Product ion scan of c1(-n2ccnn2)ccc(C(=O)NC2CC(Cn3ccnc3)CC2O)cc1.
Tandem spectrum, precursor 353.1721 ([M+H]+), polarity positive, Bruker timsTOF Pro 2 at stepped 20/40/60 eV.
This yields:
abundant (over 30%) | 81.0450, 116.0500, 144.0450, 353.1724
less abundant (5 to 30%) | 89.0389, 95.0612, 104.0254, 118.0648, 137.1079, 161.0713, 257.1297, 325.1653
Ion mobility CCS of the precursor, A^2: 194.2
